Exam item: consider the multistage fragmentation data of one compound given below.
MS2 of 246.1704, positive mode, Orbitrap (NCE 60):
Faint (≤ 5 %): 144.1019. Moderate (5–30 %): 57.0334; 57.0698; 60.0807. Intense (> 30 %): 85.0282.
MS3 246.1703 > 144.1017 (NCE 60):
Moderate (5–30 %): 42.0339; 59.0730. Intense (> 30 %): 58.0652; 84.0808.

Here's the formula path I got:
C12H24NO4+ -(C5H10O2)-> C7H14NO2+
- How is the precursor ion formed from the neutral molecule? [M]+
- Suggest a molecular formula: C12H24NO4+
- Substance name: Valerylcarnitine
- 2D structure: O=C(O)CC(C[N+](C)(C)C)OC(=O)CCCC
